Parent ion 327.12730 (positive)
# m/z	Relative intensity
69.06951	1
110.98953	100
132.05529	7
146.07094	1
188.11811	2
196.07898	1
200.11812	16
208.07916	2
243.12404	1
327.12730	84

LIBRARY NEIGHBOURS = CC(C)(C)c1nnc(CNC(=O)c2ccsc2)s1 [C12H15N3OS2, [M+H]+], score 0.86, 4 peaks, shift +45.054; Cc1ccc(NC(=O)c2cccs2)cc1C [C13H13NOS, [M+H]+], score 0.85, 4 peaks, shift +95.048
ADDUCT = [M+H]+
FORMULA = C17H18N4OS
GROUPS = amide, nitrile, pyridine, piperidine, thiophene
SMILES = N#Cc1cccnc1N1CCC(CNC(=O)c2cccs2)CC1
INSTRUMENT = Orbitrap ID-X
COLLISION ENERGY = stepped or merged NCE 15/20/30/60
